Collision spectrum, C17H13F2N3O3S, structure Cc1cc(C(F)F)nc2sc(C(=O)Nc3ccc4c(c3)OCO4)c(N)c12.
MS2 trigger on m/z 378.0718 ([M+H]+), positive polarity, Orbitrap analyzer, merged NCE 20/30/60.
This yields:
164.0343, Intensität 2; 169.0573, Intensität 3; 173.0169, Intensität 4; 186.0185, Intensität 2; 193.0231, Intensität 29; 213.0294, Intensität 29; 219.0225, Intensität 3; 221.0180, Intensität 20; 241.0240, Intensität 100; 378.0720, Intensität 13
